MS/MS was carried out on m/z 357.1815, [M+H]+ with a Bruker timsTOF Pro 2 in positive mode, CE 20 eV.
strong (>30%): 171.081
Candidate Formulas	C20H24N2O4 (+1.7 ppm), C18H29FN2S2 (-3.9 ppm), C14H33N2O2PS2 (+5.9 ppm); 61 CHNOPSFCl formulas within 10 ppm
Formula	C20H24N2O4
Fragments	171.081 C12H11O+
Groups	amide, alcohol, methoxy, benzene ring, piperidine
Smiles	COc1ccc2cc(CNC(=O)C3(O)CCCN(C(C)=O)C3)ccc2c1
